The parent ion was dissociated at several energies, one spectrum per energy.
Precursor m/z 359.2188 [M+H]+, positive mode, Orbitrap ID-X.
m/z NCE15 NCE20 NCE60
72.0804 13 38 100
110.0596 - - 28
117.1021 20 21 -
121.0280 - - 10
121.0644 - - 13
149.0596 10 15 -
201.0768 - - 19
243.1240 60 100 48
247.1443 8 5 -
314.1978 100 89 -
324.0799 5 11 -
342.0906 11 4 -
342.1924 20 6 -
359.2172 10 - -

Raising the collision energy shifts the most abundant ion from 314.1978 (C17H24N5O+) to 72.0804 (C4H10N+).
Q: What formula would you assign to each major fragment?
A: 342.1924 C18H24N5O2+, 314.1978 C17H24N5O+, 243.1240 C13H15N4O+, 201.0768 C10H9N4O+, 117.1021 C5H13N2O+, 110.0596 C6H8NO+, 72.0804 C4H10N+
Q: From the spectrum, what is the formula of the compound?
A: C18H26N6O2
Q: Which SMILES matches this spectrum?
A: CCCc1c(NC(=O)NC(CCC)C(N)=O)cnn1-c1cc(C)ccn1
